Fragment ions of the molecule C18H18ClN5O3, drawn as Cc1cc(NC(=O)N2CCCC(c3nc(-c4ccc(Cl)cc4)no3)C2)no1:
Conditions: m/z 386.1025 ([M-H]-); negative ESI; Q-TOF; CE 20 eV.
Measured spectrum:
97.041:794[C4H5N2O-] 140.046:190[C5H6N3O2-] 166.062:81[C7H8N3O2-] 218.019:51 233.049:475[C12H10ClN2O-] 249.098:20 260.023:82[C12H7ClN3O2-] 262.076:27[C13H13ClN3O-] 276.056:79[C13H11ClN3O2-] 288.054:482[C14H11ClN3O2-] 386.102:999[C18H17ClN5O3-]
Ion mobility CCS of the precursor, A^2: 202.5
